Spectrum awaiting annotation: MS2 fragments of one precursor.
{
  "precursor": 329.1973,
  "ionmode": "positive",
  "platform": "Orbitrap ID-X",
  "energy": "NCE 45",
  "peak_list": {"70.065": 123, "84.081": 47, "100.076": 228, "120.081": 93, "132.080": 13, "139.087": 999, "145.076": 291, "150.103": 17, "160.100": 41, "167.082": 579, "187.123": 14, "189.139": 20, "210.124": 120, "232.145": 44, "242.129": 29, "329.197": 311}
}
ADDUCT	[M+H]+
FORMULA	C18H24N4O2
SMILES	c1(N2CCN(CCN3C(=O)C4CCCN4C3=O)CC2)ccccc1
NAME	2-[2-(4-phenyl-1-piperazinyl)ethyl]tetrahydro-1H-pyrrolo[1,2-c]imidazole-1,3(2H)-dione
